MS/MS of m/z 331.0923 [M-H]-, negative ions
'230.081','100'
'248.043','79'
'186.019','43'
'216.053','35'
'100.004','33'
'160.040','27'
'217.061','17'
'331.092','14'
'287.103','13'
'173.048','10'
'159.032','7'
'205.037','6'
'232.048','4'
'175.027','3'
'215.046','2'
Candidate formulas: C19H21ClOS (-1.8 ppm), C16H16N2O6 (-3.8 ppm), C12H17F5N2OS (+4.2 ppm); 39 CHNOPSFCl formulas within 5 ppm. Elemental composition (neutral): C16H16N2O6. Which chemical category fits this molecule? Amino acids, peptides, and analogues. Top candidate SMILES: C(On1c(=O)c(C(=O)NCC(=O)O)c(O)c2ccccc21)C1CC1. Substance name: Desidustat. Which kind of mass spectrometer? Orbitrap ID-X. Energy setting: 20% (normalized).
